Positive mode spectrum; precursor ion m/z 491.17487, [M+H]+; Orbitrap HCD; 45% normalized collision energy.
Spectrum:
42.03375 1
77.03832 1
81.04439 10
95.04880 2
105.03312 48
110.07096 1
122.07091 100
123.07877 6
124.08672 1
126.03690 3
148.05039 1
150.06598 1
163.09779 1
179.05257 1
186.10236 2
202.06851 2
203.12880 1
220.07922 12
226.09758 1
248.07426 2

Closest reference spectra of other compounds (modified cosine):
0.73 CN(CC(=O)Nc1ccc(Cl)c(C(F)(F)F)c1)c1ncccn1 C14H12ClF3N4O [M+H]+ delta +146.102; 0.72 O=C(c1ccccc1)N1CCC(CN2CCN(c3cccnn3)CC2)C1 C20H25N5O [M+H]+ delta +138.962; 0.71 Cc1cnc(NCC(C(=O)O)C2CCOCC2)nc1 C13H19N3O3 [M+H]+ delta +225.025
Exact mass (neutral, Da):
490.1675
What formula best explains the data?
C26H26N4O4S
Sum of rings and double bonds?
16
In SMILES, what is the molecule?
CC(=C(CCOC(=O)c1ccccc1)SC(=O)c1ccccc1)N(C=O)Cc1cnc(C)nc1N
Proper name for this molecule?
Bentiamine
